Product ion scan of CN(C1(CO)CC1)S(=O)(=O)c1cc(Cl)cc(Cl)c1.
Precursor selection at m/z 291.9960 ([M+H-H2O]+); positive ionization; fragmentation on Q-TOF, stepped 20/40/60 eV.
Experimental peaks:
+++ (over 30%) at m/z 108.985 / 144.961 / 192.928 / 291.996.
++ (5 to 30%) at m/z 74.016 / 164.933 / 172.967 / 208.923 / 263.965.
+ (up to 5%) at m/z 82.066.
